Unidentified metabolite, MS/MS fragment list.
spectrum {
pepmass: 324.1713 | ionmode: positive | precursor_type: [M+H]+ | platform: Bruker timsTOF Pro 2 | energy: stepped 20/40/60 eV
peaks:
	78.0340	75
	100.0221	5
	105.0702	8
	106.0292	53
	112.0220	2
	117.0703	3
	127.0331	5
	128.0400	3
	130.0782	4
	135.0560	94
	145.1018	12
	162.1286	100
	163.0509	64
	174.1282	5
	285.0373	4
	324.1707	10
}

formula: C19H21N3O2
smiles: Cc1ccccc1C1CCN(C(=O)CNC(=O)c2ccccn2)C1
